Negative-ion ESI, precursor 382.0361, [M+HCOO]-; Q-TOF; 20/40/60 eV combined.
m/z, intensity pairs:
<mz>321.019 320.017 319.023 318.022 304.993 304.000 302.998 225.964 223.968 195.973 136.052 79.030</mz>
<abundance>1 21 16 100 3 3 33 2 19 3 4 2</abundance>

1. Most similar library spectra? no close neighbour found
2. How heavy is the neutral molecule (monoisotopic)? 337.0385
3. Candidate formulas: C15H13Cl2N3O2 (-1.7 ppm), C15H8N5O3P (+4.2 ppm), C11H14ClFN3O4P (-4.6 ppm), C19H6F3NO2 (+8.4 ppm); 100 CHNOPSFCl formulas within 10 ppm
4. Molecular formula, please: C15H13Cl2N3O2
5. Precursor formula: C16H14Cl2N3O4-
6. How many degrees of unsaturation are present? 10
7. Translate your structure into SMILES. CN(C(=O)c1ccnnc1)C1c2cc(Cl)cc(Cl)c2CC1O
